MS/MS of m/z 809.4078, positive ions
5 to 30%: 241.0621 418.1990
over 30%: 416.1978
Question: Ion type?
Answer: [2M+Na]+
Question: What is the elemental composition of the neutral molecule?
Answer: C20H31N3O3S
Question: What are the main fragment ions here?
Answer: 416.1978 C20H31N3NaO3S+, 241.0621 C8H14N2NaO3S+
Question: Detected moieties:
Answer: sulfonamide, urea, benzene ring, piperidine, pyrrolidine
Question: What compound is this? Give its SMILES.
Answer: Cc1ccc(C2CCN(C(=O)NCC3CCN(S(C)(=O)=O)CC3)C2)c(C)c1
Question: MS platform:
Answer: Bruker timsTOF Pro 2
Question: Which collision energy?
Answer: 60 eV
Question: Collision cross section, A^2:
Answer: 279.6
